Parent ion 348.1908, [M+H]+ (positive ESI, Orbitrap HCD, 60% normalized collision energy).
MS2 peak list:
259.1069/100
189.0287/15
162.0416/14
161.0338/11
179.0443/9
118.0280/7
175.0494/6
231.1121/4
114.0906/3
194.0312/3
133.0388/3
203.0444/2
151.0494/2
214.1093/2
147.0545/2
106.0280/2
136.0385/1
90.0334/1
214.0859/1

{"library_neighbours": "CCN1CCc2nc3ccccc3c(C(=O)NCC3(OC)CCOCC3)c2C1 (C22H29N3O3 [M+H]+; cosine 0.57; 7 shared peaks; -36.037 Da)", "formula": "C18H25N3O4", "smiles": "CCCCCn1c(=O)[nH]c2cc(C(=O)NCCCOC)ccc2c1=O"}
